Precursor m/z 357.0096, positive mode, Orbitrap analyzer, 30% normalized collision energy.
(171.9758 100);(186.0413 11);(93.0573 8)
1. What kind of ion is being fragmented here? [M+H]+
2. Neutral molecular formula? C14H9BrN6O
3. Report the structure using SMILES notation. N#Cc1ccc(NC(=O)Nc2ccccc2Br)c2n[nH]nc12
